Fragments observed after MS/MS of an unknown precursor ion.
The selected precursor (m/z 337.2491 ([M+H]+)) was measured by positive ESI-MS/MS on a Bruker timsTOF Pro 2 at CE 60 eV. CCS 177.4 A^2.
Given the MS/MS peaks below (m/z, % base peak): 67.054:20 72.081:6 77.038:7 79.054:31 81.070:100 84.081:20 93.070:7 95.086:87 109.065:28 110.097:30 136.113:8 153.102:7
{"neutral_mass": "336.2413", "precursor_ion": "C19H33N2O3+", "fragments": "95.086 C7H11+; 81.070 C6H9+; 79.054 C6H7+", "diagnostic_ions": "84.081 = tetrahydropyridinium (piperidine type)", "formula": "C19H32N2O3", "rdbe": "5", "groups": "ester, amide, methoxy, tertiary amine, piperidine, pyrrolidine", "smiles": "COC(=O)CC1(CC(=O)N2CCC(N3CCCC3)CC2)CCCC1"}
